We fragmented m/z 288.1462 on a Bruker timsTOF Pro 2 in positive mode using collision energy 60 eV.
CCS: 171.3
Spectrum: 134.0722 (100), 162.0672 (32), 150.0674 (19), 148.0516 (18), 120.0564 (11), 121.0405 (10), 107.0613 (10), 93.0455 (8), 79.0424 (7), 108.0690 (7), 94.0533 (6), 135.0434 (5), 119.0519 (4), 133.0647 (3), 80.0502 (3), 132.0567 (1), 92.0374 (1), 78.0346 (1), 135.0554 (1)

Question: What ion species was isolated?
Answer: [M+H]+
Question: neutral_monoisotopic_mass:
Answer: 287.1382
Question: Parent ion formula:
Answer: C14H18N5O2+
Question: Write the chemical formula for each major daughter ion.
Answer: 162.0672 C8H8N3O+, 150.0674 C7H8N3O+, 134.0722 C7H8N3+
Question: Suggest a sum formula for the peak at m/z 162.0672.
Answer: C8H8N3O+
Question: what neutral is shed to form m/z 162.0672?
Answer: C6H10N2O
Question: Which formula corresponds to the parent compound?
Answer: C14H17N5O2
Question: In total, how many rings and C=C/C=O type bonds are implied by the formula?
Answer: 9
Question: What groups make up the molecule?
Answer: pyridine; imidazole
Question: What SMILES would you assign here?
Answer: CC(C)Cc1noc(Cn2c(=O)n(C)c3ccncc32)n1
